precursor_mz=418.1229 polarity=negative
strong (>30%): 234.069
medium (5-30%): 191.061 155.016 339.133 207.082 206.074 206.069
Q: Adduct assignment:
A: [M-H]-
Q: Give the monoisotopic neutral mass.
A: 419.1304
Q: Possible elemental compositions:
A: C23H21N3O3S (-0.4 ppm), C16H32ClFNO2PS2 (+4.1 ppm), C16H29F3NO2PS2 (-6.6 ppm), C26H17N3O3 (+7.6 ppm); 184 CHNOPSFCl formulas within 10 ppm
Q: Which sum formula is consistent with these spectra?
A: C23H21N3O3S
Q: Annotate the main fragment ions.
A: 234.069 C14H8N3O-, 191.061 C13H7N2-, 155.016 C7H7O2S-
Q: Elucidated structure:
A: c1cc(-c2nc3ccccc3[nH]2)ccc1NC(=O)c1cc(S(C)(=O)=O)ccc1CC
Q: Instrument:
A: Bruker timsTOF Pro 2
Q: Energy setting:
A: 60 eV
Q: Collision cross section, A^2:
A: 206.5
